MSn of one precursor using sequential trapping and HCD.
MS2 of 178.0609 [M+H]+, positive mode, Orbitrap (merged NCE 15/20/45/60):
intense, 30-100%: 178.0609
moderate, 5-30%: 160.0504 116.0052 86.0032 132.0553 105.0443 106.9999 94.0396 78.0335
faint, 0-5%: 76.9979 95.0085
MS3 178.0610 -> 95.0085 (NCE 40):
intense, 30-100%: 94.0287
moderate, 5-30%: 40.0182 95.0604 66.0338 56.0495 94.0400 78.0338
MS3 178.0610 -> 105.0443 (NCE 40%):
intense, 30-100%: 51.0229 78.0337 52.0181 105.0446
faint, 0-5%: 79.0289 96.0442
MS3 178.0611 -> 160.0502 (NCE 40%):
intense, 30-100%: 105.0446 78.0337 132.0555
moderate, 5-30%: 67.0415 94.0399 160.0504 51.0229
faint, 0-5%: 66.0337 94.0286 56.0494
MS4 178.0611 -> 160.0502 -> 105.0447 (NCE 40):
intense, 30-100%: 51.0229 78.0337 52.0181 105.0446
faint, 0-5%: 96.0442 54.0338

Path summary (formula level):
C8H8N3O2+ -(H2O)-> C8H6N3O+ -(C2HNO)-> C6H5N2+
1. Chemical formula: C8H7N3O2
2. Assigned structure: Cc1c(C(=O)O)cnc2ccnn12
